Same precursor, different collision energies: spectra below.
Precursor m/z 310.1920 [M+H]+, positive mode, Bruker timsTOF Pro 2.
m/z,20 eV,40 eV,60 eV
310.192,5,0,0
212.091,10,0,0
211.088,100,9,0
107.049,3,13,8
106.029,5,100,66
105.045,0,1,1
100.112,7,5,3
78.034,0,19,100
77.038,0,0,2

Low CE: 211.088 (C13H11N2O+) most intense. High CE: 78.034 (C5H4N+) most intense.
FRAGMENTS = 211.088 C13H11N2O+, 106.029 C6H4NO+, 78.034 C5H4N+
FORMULA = C19H23N3O
SMILES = CC1CCCCN1Cc1ccc(NC(=O)c2cccnc2)cc1
